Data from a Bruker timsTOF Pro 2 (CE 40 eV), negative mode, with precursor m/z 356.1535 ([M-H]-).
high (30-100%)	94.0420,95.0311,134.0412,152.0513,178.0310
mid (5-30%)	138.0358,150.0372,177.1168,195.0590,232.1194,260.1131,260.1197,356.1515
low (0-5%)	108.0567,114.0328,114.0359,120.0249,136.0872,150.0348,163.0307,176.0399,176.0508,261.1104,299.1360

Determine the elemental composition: C18H20FN5O2. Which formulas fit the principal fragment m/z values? 260.1131 C12H14N5O2-, 232.1194 C11H14N5O-, 195.0590 C9H8FN2O2-, 178.0310 C9H5FNO2-, 152.0513 C8H7FNO-, 138.0358 C7H5FNO-, 134.0412 C8H5FN-, 95.0311 C6H4F-. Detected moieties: amide, benzene ring, piperidine, pyrimidine, aryl fluoride. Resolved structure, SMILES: O=C(CNC(=O)c1ccc(F)cc1)NC1CCCN(c2ncccn2)C1.
